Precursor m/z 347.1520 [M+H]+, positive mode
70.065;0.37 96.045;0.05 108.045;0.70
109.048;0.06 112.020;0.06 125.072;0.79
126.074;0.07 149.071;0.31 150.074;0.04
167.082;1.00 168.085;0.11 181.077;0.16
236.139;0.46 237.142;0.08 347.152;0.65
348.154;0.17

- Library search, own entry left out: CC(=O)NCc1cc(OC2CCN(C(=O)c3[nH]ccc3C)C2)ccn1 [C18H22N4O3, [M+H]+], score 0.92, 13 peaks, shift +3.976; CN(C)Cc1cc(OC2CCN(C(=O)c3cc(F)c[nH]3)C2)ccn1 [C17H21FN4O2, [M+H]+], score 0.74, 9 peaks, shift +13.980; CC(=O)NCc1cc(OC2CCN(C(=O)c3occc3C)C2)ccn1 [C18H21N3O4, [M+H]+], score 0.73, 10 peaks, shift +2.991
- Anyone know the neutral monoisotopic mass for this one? 346.1441
- From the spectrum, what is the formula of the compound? C17H19FN4O3
- Note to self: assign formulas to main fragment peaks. 236.139 C12H18N3O2+; 181.077 C9H10FN2O+; 167.082 C8H11N2O2+; 149.071 C8H9N2O+; 112.020 C5H3FNO+; 96.045 C5H6NO+; 70.065 C4H8N+
- What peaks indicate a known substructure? 70.065 = pyrrolinium (proline/pyrrolidine immonium)
- Functional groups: amide, pyridine, pyrrolidine, aryl fluoride
- Suggested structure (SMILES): O(c1ccnc(CNC(C)=O)c1)C1CCN(C(=O)c2cc(F)c[nH]2)C1
- Which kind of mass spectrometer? Bruker timsTOF Pro 2
- Collision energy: stepped 20/40/60 eV
- Collision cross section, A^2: 187.1
